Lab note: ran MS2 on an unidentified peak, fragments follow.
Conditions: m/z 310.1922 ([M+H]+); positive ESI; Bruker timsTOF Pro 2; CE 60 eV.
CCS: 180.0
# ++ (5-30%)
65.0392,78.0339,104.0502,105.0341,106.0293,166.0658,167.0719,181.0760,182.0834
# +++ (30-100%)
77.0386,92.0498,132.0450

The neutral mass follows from [M+H]+ as 310.1922 - 1.0073 = 309.1849 Da.
For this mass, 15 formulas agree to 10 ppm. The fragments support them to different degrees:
C16H24FN3O2 -1.1 ppm, 78%
C19H23N3O +2.6 ppm, 100%
C17H28NO2P -2.7 ppm, 78%
Looks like C19H23N3O is the answer: fragments fit, +2.6 ppm, RDBE 10.
My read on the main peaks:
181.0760 C12H9N2+, loss of C7H15NO
166.0658 C12H8N+, loss of C7H16N2O
132.0450 C8H6NO+, loss of C11H18N2
92.0498 C6H6N+, loss of C13H18N2O
77.0386 C6H5+, loss of C13H19N3O; phenyl
Observed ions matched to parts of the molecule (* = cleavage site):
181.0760 *c1ccccc1NCc1cccnc1
92.0498 *Cc1cccnc1
77.0386 *c1ccccc1*
It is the C19H23N3O compound drawn as CN(C(=O)c1ccccc1NCc1cccnc1)C1CCCC1.
Some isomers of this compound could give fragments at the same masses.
